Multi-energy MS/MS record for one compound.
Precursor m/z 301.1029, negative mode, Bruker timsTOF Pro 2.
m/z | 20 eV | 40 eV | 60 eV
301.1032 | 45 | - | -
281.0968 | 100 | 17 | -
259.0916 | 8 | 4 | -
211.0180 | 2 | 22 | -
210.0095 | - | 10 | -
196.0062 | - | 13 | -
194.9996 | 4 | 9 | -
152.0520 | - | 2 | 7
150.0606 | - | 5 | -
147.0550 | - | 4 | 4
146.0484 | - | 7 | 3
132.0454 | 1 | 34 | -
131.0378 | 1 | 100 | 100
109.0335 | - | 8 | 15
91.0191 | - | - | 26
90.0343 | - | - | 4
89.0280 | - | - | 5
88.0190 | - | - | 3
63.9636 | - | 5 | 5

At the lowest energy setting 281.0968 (C13H17N2O3S-) is the base peak; at the highest, 131.0378 (C8H5NO-) is.
Question: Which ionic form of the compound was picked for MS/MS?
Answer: [M-H]-
Question: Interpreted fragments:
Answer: 281.0968 C13H17N2O3S-, 211.0180 C8H7N2O3S-, 196.0062 C8H6NO3S-, 132.0454 C8H6NO-, 131.0378 C8H5NO-
Question: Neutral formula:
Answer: C13H19FN2O3S
Question: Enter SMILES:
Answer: CCC(C)(C)NS(=O)(=O)c1ccc(F)c(NC(C)=O)c1
